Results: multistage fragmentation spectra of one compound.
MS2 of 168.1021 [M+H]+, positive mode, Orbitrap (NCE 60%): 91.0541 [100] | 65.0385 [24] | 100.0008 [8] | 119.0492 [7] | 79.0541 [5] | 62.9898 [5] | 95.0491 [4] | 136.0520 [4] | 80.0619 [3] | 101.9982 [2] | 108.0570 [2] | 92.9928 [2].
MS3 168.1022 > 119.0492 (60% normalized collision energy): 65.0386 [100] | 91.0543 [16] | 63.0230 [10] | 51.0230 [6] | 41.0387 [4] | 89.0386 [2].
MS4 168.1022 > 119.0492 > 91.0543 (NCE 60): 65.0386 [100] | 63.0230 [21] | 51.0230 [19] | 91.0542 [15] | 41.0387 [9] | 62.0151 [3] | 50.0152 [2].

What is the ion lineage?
C9H14NO2+ -(CH7NO)-> C8H7O+ -(CO)-> C7H7+
1. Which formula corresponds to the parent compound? C9H13NO2
2. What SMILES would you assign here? COc1cc(CCN)ccc1O
3. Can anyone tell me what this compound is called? 4-(2-Aminoethyl)-2-methoxyphenol
4. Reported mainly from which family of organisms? Cactaceae
